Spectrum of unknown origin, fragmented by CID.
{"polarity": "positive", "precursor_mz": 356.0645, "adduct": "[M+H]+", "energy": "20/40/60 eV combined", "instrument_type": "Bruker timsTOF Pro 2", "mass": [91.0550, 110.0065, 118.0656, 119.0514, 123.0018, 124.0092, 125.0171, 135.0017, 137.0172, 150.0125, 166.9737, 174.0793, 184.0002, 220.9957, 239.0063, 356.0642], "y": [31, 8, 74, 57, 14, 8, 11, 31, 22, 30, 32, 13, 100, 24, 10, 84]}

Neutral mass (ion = [M+H]+): 356.0645 - 1.0073 = 355.0572 Da.
How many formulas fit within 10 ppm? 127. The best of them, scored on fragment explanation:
C13H14FN5O2S2 -0.2 ppm, 93%
C12H16ClF2N3O3S +0.9 ppm, 93%
C14H18N3O2PS2 -1.6 ppm, 93%
C10H12F3N5O4S +2.9 ppm, 93%
C16H13N5OS2 +3.0 ppm, 93%
Equal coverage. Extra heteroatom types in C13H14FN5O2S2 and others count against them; C16H13N5OS2 stands (+3.0 ppm, RDBE 13).
Fragment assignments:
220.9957 C8H5N4S2+, loss of C8H9NO
184.0002 C6H6N3S2+, loss of C10H8N2O
166.9737 C6H3N2S2+, loss of C10H11N3O
150.0125 C6H4N3S+, loss of C10H10N2OS
137.0172 C6H5N2S+, loss of C10H9N3OS
135.0017 C6H3N2S+, loss of C10H11N3OS
91.0550 C7H7+, loss of C9H7N5OS2
Substructure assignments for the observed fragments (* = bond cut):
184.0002 *Sc1nc(N)c2ccsc2n1
166.9737 *Sc1nc(*)c2ccsc2n1
150.0125 *c1nc(N)c2ccsc2n1
137.0172 *c1nc(*)c2ccsc2n1
Record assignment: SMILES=Cc1cccc(-c2nc(CSc3nc(N)c4ccsc4n3)no2)c1; formula=C16H13N5OS2
